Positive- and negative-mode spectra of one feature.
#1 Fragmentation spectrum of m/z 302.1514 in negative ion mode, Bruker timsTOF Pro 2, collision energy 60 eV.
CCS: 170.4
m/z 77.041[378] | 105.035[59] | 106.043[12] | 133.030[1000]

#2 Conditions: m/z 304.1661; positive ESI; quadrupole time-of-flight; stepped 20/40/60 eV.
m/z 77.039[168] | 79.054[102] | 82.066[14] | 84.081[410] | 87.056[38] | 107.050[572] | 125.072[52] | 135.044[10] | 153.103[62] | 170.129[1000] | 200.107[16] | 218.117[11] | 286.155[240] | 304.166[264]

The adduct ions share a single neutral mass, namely 303.1587 from 302.1514 as [M-H]-; 303.1588 from 304.1661 as [M+H]+.
{"formula": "C16H21N3O3", "fragments": "from the [M+H]+ precursor, 286.155 C16H20N3O2+; 170.129 C8H16N3O+; 107.050 C7H7O+; 84.081 C5H10N+; 77.039 C6H5+", "name": "1-{1-[2-(2-hydroxyphenyl)acetyl]piperidin-4-yl}imidazolidin-2-one", "smiles": "O=C(Cc1ccccc1O)N1CCC(N2CCNC2=O)CC1"}
